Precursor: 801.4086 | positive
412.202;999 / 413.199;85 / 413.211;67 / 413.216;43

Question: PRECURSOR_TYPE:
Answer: [2M+Na]+
Question: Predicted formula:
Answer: C24H27N3O2
Question: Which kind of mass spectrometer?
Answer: Bruker timsTOF Pro 2
Question: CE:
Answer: 60 eV
Question: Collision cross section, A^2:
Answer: 289.7
